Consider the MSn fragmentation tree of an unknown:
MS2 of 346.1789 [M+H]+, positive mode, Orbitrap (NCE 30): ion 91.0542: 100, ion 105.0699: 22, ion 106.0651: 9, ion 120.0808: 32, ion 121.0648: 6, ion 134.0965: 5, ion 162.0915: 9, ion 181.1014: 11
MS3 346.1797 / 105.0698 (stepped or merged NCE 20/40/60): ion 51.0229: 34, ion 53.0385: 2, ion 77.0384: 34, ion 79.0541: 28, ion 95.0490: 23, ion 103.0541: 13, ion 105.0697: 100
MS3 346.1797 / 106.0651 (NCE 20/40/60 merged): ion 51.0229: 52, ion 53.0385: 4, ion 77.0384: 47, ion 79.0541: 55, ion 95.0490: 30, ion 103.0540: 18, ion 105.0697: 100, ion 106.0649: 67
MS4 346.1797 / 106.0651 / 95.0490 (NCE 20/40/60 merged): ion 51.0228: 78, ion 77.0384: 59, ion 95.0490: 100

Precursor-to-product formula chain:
C23H24NO2+, minus C15H15NO2 gives C8H9+
C23H24NO2+, minus C16H16O2 gives C7H8N+
1. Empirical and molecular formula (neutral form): C23H23NO2
2. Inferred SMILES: CC(Oc1ccccc1)C(=O)N(Cc1ccccc1)Cc1ccccc1
